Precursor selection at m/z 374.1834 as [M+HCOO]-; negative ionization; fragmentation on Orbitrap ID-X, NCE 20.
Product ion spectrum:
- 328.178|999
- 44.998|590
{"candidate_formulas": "C17H23N5O2 (+0.1 ppm), C13H28FNO7 (+0.7 ppm), C16H27NO6 (+4.1 ppm); 14 CHNOPSFCl formulas within 5 ppm", "formula": "C17H23N5O2", "smiles": "Cc1c(C2OCCC2NC(=O)c2ccnc(N(C)C)c2)cnn1C"}
